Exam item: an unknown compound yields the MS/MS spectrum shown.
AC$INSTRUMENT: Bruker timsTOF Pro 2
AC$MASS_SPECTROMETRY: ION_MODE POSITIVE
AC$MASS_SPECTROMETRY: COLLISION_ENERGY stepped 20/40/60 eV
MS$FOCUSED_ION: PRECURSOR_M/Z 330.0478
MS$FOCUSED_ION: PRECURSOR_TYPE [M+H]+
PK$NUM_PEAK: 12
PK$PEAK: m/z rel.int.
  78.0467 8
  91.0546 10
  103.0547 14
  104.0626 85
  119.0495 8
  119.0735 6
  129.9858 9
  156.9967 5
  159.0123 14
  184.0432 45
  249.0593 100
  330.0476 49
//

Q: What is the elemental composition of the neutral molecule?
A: C13H13ClFN3O2S
Q: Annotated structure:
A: NS(=O)(=O)Cc1ccc(CNc2ncc(Cl)cc2F)cc1
